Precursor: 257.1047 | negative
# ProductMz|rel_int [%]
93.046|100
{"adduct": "[M-H]-", "formula": "C13H14N4O2", "smiles": "COc1ncccc1CNC(=O)Nc1cccnc1", "instrument": "Bruker timsTOF Pro 2", "collision_energy": "stepped 20/40/60 eV", "ccs": "165.3"}
